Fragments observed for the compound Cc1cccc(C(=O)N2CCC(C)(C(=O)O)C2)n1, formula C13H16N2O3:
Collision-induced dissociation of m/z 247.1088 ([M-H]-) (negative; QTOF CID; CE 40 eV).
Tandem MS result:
92.049 46 C6H6N-
104.050 19 C7H6N-
117.045 7 C7H5N2-
135.055 100 C7H7N2O-
172.077 16 C11H10NO-
